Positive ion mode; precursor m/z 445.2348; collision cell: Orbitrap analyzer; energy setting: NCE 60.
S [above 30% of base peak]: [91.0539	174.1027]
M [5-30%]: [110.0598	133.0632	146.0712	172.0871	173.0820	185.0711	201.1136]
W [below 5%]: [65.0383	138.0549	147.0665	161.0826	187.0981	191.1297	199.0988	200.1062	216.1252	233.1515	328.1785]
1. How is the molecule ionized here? [M+H]+
2. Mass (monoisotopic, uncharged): 444.2274
3. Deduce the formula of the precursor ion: C25H29N6O2+
4. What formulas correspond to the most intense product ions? 185.0711 C11H9N2O+, 174.1027 C10H12N3+, 173.0820 C9H9N4+, 172.0871 C10H10N3+, 146.0712 C8H8N3+, 133.0632 C7H7N3+, 110.0598 C6H8NO+, 91.0539 C7H7+
5. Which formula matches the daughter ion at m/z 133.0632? C7H7N3+
6. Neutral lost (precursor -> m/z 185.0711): C14H20N4O
7. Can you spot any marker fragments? 91.0539 = benzyl/tropylium
8. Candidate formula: C25H28N6O2
9. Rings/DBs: 15
10. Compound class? Piperidines
11. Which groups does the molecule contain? amide; aniline nitrogen; benzene ring; pyridine; piperidine
12. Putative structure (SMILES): Cc1noc(C)c1CC(=O)N1CCCC2(C1)Nc1cccnc1N=C2NCc1ccccc1
